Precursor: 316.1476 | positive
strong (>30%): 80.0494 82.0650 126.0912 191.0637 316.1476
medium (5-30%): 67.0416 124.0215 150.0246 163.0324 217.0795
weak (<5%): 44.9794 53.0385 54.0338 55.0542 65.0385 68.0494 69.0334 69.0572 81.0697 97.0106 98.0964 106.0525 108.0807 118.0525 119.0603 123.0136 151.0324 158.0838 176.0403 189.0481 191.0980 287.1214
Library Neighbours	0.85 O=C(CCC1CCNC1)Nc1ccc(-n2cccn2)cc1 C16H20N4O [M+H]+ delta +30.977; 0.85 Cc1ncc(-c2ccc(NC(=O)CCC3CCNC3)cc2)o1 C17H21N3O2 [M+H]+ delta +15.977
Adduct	[M+H]+
Formula	C17H21N3OS
Groups	amide, secondary amine, benzene ring, pyrrolidine, thiazole
Smiles	O=C(CCC1CCNC1)Nc1ccc2nc(C3CC3)sc2c1
Instrument	Orbitrap ID-X, MSn scans merged into one pseudo-MS2
Collision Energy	stepped or merged NCE 20/30/40/60
